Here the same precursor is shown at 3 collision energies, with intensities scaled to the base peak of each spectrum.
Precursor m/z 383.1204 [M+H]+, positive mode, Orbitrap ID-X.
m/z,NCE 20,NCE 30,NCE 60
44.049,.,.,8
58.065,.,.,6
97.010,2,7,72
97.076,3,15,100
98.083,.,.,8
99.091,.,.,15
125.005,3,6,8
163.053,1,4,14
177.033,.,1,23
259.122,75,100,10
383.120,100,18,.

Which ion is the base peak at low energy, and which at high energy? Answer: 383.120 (C16H23N4O3S2+) and 97.076 (C5H9N2+), respectively.
FRAGMENTS: 259.122 C10H19N4O2S+; 163.053 C5H11N2O2S+; 99.091 C5H11N2+; 97.076 C5H9N2+; 97.010 C5H5S+
FORMULA: C16H22N4O3S2
SMILES: Cc1nc(S(=O)(=O)N2CCCN(C(=O)Cc3cccs3)CC2)cn1C
